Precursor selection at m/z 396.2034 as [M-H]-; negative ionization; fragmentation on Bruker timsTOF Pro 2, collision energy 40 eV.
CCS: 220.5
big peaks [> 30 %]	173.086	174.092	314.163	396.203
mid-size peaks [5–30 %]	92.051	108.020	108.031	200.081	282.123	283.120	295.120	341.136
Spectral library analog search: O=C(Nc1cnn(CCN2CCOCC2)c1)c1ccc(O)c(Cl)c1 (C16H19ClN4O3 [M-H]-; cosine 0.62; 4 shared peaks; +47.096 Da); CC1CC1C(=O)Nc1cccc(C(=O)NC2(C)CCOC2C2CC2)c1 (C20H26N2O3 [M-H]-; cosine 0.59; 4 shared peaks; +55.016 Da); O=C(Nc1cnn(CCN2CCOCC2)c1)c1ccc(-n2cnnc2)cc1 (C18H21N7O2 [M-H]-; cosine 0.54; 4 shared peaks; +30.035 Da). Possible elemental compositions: C15H28N9O2P (+0.8 ppm), C21H27N5O3 (-1.8 ppm), C14H32FN7OS2 (+3.3 ppm), C18H30F3NO5 (+7.7 ppm); 54 CHNOPSFCl formulas within 10 ppm. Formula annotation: C21H27N5O3. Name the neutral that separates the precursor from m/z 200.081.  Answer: C10H16N2O2. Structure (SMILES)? c1cc(NC(=O)C2CC2C)ccc1C(=O)Nc1cnn(CCN2CCOCC2)c1.
